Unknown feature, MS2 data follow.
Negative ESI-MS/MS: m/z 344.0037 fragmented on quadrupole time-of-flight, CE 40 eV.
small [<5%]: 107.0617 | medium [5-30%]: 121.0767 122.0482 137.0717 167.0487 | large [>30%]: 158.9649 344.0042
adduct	[M-H]-
neutral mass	345.0106
precursor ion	C13H12Cl2N3O2S-
fragments	158.9649 C6H3Cl2N-, 121.0767 C7H9N2-, 107.0617 C6H7N2-
formula	C13H13Cl2N3O2S
rdbe	8
groups	aniline nitrogen, sulfonamide, benzene ring, pyrazole, aryl chloride
name	3-cyclopropyl-N-(2,6-dichlorophenyl)-1-methyl-1H-pyrazole-5-sulfonamide
smiles	Cn1nc(C2CC2)cc1S(=O)(=O)Nc1c(Cl)cccc1Cl
